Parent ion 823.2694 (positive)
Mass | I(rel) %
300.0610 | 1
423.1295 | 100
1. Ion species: [2M+Na]+
2. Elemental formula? C22H19F3N2O2
3. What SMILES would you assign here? FC(F)(F)c1ccc(-c2ccccc2C(=O)NCc2noc3c2CCCC3)cc1
4. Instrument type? Bruker timsTOF Pro 2
5. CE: 20/40/60 eV combined
6. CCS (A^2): 269.1
